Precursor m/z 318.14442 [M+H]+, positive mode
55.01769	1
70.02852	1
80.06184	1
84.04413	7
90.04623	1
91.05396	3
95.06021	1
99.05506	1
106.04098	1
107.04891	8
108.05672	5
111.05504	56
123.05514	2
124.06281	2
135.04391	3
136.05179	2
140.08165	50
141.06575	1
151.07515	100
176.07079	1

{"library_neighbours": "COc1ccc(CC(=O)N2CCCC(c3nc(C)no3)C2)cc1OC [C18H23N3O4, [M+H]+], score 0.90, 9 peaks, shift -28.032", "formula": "C16H19N3O4", "fragments": "151.07515 C9H11O2+, 140.08165 C6H10N3O+, 111.05504 C5H7N2O+, 107.04891 C7H7O+, 91.05396 C7H7+", "smiles": "COc1ccc(CC(=O)NCc2nc(=O)cc(C)[nH]2)cc1OC", "instrument": "Orbitrap ID-X", "collision_energy": "NCE 60%"}
